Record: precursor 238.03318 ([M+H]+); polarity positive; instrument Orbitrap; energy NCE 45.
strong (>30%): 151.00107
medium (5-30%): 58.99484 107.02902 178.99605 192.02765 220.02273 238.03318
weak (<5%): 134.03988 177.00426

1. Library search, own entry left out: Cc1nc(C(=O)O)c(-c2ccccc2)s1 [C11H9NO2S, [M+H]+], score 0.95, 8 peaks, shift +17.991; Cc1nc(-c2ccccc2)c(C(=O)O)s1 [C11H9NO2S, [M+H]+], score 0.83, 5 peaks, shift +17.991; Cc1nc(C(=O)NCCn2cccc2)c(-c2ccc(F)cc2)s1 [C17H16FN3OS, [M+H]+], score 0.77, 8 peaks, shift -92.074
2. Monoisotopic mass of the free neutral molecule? 237.0260
3. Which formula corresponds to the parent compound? C11H8FNO2S
4. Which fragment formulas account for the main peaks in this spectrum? 220.02273 C11H7FNOS+, 192.02765 C10H7FNS+
5. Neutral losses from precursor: H2O (water) to 220.02273, CH2O2 (formic acid (or H2O + CO)) to 192.02765
6. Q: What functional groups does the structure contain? carboxylic acid; benzene ring; thiazole; aryl fluoride
7. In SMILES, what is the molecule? Cc1nc(C(=O)O)c(-c2ccc(F)cc2)s1
